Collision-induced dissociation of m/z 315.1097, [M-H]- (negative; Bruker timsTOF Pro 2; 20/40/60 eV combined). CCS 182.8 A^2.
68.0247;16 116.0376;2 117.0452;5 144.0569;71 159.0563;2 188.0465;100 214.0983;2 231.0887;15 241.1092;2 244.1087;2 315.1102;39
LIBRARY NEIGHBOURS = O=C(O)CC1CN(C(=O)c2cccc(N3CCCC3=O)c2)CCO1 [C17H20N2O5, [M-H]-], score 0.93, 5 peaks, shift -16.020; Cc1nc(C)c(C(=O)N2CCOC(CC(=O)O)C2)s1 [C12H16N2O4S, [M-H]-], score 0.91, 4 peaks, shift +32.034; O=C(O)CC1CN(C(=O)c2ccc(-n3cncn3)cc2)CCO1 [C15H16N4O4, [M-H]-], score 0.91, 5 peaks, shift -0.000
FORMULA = C15H16N4O4
PRECURSOR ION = C15H15N4O4-
FRAGMENTS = 231.0887 C11H11N4O2-, 144.0569 C8H6N3-, 68.0247 C2H2N3-
RDBE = 10
SMILES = O=C(O)CC1CN(C(=O)c2cccc(-n3cncn3)c2)CCO1
